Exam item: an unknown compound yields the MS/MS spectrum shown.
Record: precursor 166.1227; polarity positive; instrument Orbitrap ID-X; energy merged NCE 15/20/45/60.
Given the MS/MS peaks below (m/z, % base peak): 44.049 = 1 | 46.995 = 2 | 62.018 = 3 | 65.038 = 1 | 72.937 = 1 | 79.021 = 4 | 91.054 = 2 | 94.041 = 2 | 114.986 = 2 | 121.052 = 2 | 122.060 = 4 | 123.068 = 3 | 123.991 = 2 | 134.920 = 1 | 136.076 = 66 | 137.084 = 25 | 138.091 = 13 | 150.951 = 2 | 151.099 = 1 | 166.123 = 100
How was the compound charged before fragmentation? [M]+. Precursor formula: C10H16NO+. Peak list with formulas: 138.091 C8H12NO+; 137.084 C8H11NO+; 136.076 C8H10NO+; 122.060 C7H8NO+. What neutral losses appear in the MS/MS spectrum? C2H4 (ethylene) to 138.091. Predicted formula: C10H16NO+. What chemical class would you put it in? Benzenoids > Benzene and substituted derivatives > Aniline and substituted anilines. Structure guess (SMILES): CC[N+](C)(C)c1cccc(O)c1. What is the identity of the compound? edrophonium.
